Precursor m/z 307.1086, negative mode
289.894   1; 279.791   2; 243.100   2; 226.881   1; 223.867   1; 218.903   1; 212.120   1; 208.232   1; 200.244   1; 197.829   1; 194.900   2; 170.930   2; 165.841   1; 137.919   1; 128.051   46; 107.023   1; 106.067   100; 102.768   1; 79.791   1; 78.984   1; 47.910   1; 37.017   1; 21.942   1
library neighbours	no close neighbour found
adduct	[M-H]-
candidate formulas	C18H16N2O3 (-0.7 ppm), C11H21F4O3P (-1.8 ppm), C18H19ClF2 (+5.0 ppm), C16H13FN6 (-8.8 ppm); 45 CHNOPSFCl formulas within 10 ppm
formula	C18H16N2O3
fragments	128.051 C9H6N-; 106.067 C7H8N-
groups	carboxylic acid; amide; benzene ring; indole
smiles	O=C(O)Cc1cccc(NC(=O)Cc2c[nH]c3ccccc23)c1
instrument	Bruker timsTOF Pro 2
collision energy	60 eV
ccs	180.4
